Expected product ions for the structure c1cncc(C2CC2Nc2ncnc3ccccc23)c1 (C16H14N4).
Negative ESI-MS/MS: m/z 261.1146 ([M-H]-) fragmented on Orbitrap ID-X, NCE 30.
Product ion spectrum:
strong (>30%): 234.103 [C15H12N3-] 261.114 [C16H13N4-] 144.056 [C8H6N3-]
medium (5-30%): 142.040 [C8H4N3-] 92.050 [C6H6N-] 207.092 155.061 [C10H7N2-]
weak (<5%): 116.050 [C8H6N-] 244.087 [C16H10N3-] 129.045 [C8H5N2-] 218.072 168.056 [C10H6N3-] 156.056 [C9H6N3-] 232.087 [C15H10N3-] 104.050 [C7H6N-]
